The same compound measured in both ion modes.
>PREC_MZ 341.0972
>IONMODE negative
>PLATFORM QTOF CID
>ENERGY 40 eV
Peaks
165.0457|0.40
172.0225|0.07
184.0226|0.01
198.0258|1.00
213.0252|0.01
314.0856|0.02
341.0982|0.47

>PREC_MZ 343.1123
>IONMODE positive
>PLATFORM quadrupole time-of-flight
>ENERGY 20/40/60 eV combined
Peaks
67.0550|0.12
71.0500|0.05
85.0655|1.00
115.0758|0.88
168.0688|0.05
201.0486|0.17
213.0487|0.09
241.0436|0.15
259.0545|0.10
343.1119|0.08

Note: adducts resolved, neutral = 342.1045 from 341.0972 as [M-H]-, 342.1050 from 343.1123 as [M+H]+.
Q: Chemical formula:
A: C18H18N2O3S
Q: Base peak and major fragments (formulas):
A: from the [M-H]- precursor, 198.0258 C11H6N2S-; 172.0225 C10H6NS-
Q: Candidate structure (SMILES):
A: N#Cc1cc(-c2ccccc2)sc1NC(=O)COCC1CCCO1
